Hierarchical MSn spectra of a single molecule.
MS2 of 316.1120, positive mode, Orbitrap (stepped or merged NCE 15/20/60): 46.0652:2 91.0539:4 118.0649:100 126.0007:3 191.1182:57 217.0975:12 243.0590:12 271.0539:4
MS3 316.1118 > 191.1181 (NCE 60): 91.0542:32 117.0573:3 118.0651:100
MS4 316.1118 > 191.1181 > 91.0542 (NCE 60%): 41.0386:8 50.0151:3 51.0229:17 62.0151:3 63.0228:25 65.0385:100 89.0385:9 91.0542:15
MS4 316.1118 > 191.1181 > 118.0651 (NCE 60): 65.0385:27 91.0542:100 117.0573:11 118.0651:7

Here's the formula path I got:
C16H18N3O2S+ -(C5H3NOS)-> C11H15N2O+ -(C4H8N2O)-> C7H7+
C16H18N3O2S+ -(C5H3NOS)-> C11H15N2O+ -(C3H7NO)-> C8H8N+
adduct	[M+H]+
formula	C16H17N3O2S
smiles	CCNC(=O)C1Cc2ccccc2N1C(=O)Nc1cccs1
